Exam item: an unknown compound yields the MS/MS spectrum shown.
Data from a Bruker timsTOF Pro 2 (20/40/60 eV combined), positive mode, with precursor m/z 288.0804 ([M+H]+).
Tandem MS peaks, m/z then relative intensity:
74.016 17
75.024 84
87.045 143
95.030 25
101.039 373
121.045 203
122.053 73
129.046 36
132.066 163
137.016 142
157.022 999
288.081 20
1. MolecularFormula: C13H15ClFNO3
2. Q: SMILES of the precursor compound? C1OCCOC1C(=O)NC(C)c1ccc(F)cc1Cl
3. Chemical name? N-[1-(2-chloro-4-fluorophenyl)ethyl]-1,4-dioxane-2-carboxamide
